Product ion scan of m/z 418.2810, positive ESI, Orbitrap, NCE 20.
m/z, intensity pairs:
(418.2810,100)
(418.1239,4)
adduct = [M+H]+
formula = C22H35N5O3
rdbe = 8
